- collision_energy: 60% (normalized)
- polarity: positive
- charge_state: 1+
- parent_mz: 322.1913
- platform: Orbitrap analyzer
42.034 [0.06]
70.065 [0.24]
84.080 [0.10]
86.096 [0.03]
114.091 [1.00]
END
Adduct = [M+H]+
Formula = C20H23N3O
Smiles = c1ccc(Cc2nc3ccccc3n2CCN2CCOCC2)cc1
Name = 4-[2-(2-benzylbenzimidazol-1-yl)ethyl]morpholine
